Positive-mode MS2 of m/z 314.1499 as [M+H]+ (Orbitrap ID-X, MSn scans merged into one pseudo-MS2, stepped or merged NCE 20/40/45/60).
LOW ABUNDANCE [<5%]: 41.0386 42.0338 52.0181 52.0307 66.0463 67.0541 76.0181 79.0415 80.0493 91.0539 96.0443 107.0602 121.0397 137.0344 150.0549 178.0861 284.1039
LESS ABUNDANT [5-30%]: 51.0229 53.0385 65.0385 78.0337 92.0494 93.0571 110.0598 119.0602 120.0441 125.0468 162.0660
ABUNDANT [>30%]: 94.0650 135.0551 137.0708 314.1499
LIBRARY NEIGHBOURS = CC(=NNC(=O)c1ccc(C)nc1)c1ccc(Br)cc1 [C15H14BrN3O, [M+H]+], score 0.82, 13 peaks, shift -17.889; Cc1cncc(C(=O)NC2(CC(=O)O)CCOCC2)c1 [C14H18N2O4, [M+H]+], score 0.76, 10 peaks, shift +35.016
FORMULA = C17H19N3O3
FRAGMENTS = 137.0708 C7H9N2O+, 135.0551 C7H7N2O+, 119.0602 C7H7N2+, 94.0650 C6H8N+, 93.0571 C6H7N+
RDBE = 10
SMILES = O=C(NN=Cc1ccc(OCC)c(OC)c1)c1ccc(C)nc1
